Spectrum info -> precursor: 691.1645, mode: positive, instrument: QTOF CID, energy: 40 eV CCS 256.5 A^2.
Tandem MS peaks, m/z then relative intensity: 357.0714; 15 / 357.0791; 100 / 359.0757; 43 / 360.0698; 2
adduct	[2M+Na]+
formula	C17H16ClFN2O2
